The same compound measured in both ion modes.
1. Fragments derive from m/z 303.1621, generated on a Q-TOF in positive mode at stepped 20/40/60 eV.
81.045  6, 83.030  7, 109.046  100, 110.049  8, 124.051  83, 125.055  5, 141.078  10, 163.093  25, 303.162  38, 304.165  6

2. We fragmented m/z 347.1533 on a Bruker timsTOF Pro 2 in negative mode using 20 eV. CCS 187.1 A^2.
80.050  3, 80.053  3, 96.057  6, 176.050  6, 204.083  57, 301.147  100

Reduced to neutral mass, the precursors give 302.1548 from 303.1621 as [M+H]+; 302.1551 from 347.1533 as [M+HCOO]-.
Best-fit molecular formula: C16H19FN4O
Annotate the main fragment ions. from the [M+HCOO]- precursor, 301.147 C16H18FN4O-; 204.083 C12H11FNO-; 96.057 C4H6N3-; 80.050 C5H6N-
Propose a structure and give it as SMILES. Cn1cc(NC(=O)NC(c2ccc(F)cc2)C2CCC2)cn1
